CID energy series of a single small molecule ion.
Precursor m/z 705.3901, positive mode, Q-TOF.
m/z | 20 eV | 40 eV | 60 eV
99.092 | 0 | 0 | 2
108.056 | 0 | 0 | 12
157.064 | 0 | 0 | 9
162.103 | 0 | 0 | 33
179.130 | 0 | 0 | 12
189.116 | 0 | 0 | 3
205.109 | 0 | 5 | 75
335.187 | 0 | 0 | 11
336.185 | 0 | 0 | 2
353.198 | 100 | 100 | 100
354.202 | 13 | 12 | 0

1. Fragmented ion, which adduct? [2M+H]+
2. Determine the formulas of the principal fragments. 353.198 C20H25N4O2+, 335.187 C20H23N4O+, 205.109 C10H13N4O+, 179.130 C9H15N4+, 162.103 C9H12N3+, 108.056 C5H6N3+
3. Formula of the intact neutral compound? C20H24N4O2
4. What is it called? 2-hydroxy-N-[1-(pyridazin-3-yl)piperidin-4-yl]-1,2,3,4-tetrahydronaphthalene-2-carboxamide
5. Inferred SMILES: C1CC(NC(=O)C2(O)CCc3ccccc3C2)CCN1c1cccnn1
